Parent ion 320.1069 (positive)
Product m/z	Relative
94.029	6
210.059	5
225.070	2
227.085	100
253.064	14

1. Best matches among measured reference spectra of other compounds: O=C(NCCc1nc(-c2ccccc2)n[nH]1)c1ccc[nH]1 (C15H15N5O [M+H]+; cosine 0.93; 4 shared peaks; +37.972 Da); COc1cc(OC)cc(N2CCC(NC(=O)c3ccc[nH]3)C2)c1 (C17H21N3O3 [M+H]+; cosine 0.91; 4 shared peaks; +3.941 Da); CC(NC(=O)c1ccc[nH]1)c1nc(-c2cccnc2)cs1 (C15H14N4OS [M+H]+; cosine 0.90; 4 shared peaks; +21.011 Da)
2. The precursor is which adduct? [M+H]+
3. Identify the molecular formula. C15H17N3O3S
4. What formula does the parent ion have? C15H18N3O3S+
5. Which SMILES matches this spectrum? Cc1nc(C2CCN(C(=O)c3ccc[nH]3)CC2)sc1C(=O)O
6. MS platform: Orbitrap ID-X
7. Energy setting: NCE 30%
